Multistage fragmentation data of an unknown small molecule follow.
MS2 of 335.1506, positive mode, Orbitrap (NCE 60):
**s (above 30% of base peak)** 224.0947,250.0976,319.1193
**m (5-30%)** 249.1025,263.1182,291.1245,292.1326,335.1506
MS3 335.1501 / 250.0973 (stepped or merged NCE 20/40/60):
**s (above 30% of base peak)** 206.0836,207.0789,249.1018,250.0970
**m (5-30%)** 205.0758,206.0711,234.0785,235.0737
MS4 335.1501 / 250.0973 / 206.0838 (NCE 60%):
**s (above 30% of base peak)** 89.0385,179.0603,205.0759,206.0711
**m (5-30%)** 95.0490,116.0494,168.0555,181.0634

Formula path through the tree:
C19H19N4O2+, minus C4H7NO gives C15H12N3O+, minus CH2NO gives C14H10N2+
ADDUCT	[M+H]+
FORMULA	C19H18N4O2
SMILES	COc1ccc(-c2nc3ccc(C4=NNC(=O)CC4C)cc3[nH]2)cc1
NAME	pimobendan
